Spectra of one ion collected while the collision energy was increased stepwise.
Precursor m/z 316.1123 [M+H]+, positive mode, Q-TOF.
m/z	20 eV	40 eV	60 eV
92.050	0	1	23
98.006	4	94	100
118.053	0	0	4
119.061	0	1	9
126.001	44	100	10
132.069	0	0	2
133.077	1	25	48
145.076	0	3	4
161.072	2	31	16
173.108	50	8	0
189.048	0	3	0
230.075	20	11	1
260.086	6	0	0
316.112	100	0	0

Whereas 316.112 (C16H18N3O2S+) is the most intense fragment under gentle conditions, 98.006 (C4H4NS+) prevails under harsh ones.
FORMULA	C16H17N3O2S
SMILES	Cc1ncc(C(=O)N2CC(C)C(=O)N(C)c3ccccc32)s1
